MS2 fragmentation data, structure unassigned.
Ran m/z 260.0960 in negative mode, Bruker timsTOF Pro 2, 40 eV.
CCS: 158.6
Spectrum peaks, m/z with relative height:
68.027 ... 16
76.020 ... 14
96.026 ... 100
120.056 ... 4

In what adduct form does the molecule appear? [M-H]-. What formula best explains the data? C12H12FN5O. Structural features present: amide; pyridine; aryl fluoride. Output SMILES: C1CC(NC(=O)c2cncc(F)c2)c2ncnn2C1. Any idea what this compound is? 5-fluoro-N-{5H,6H,7H,8H-[1,2,4]triazolo[1,5-a]pyridin-8-yl}pyridine-3-carboxamide.
